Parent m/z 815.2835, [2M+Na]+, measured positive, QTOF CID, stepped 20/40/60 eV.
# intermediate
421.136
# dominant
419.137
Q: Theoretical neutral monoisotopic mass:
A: 396.1467
Q: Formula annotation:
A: C17H24N4O5S
